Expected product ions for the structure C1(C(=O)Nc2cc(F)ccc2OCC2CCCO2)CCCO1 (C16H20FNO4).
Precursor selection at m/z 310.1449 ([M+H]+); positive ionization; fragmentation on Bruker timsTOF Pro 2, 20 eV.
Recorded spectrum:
71.0501 10 C4H7O+
85.0656 20 C5H9O+
128.0510 2 C6H7FNO+
194.0987 2 C11H13FNO+
212.1092 100 C11H15FNO2+
226.0885 11 C11H13FNO3+
282.1507 2 C15H21FNO3+
292.1350 2 C16H19FNO3+
310.1453 22 C16H21FNO4+
